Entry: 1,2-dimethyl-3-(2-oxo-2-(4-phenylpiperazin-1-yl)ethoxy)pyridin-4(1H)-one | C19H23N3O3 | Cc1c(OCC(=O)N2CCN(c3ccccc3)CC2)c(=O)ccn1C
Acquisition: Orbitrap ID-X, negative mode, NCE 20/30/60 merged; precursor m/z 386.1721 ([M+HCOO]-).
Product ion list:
"peak_mz","Int. [%]","ion"
"66.0343","6","C4H4N-"
"92.0500","20","C6H6N-"
"146.0604","79","C9H8NO-"
"190.0501","64","C10H8NO3-"
"225.1235","9","C11H17N2O3-"
"274.1916","10",""
"318.1820","100",""
"340.1657","9","C19H22N3O3-"
"386.1692","6",""
